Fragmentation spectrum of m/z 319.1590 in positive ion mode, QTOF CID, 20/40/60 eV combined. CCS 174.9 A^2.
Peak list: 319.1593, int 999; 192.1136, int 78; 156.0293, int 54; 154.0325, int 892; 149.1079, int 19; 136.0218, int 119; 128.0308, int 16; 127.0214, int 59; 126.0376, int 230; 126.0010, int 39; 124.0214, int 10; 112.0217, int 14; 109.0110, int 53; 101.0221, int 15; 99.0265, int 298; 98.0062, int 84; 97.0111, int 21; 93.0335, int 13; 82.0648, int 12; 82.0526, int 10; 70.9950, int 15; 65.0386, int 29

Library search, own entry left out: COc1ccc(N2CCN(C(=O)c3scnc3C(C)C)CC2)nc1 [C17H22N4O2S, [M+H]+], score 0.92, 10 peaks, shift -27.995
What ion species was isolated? [M+H]+
Formula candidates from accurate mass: C17H28Cl2O (0.0 ppm), C16H28ClO2P (+0.6 ppm), C16H22N4OS (+0.9 ppm), C16H27FOS2 (+9.4 ppm); 34 CHNOPSFCl formulas within 10 ppm
Which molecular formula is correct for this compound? C16H22N4OS
Key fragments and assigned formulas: 154.0325 C7H8NOS+; 136.0218 C7H6NS+; 126.0376 C6H8NS+
Structure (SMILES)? CC(C)c1ncsc1C(=O)N1CCC(Cc2ncc[nH]2)CC1
